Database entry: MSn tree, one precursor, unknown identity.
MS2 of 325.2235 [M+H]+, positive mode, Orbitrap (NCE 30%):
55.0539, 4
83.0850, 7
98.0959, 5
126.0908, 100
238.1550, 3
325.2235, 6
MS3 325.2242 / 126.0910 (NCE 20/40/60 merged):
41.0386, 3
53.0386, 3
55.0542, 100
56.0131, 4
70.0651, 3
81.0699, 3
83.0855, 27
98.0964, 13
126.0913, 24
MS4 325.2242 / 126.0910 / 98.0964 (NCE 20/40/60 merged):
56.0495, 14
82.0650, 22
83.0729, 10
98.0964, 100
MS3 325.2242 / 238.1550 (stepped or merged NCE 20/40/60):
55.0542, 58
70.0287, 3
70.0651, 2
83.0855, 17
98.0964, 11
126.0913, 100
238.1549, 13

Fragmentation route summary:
C16H29N4O3+, minus C9H17N3O2 gives C7H12NO+, minus CO gives C6H12N+
C16H29N4O3+, minus C4H9NO gives C12H20N3O2+
Formula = C16H28N4O3
Smiles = O=C(N1CCCCCC1)N1CCN(C(=O)N2CCOCC2)CC1
